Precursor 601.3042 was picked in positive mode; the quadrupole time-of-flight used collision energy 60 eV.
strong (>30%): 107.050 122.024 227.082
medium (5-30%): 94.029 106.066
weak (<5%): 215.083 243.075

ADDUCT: [2M+H]+
FORMULA: C17H20N2O3
FRAGMENTS: 227.082 C13H11N2O2+, 122.024 C6H4NO2+, 107.050 C7H7O+
NAME: N-{4-[(tert-butoxy)methyl]phenyl}-2-oxo-1,2-dihydropyridine-4-carboxamide
SMILES: CC(C)(C)OCc1ccc(NC(=O)c2cc[nH]c(=O)c2)cc1
